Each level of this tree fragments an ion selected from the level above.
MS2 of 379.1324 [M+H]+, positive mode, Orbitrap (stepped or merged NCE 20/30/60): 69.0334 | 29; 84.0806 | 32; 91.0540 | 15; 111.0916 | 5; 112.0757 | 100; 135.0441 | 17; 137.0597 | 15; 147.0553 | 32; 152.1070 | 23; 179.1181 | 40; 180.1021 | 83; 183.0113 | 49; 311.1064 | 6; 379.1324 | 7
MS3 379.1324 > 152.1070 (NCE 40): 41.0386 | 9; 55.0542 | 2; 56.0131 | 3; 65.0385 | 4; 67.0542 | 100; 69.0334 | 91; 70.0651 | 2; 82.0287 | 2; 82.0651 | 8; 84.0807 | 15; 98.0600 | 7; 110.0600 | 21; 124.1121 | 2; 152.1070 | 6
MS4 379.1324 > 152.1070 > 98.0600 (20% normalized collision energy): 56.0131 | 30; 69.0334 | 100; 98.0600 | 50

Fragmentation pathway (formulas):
C18H23N2O5S+ -(C9H9NO4S)-> C9H14NO+ -(C4H6)-> C5H8NO+
Question: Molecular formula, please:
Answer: C18H22N2O5S
Question: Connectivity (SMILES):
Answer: O=C(NS(=O)(=O)c1ccc2c(c1)CCO2)C1CCN(C(=O)C2CC2)CC1
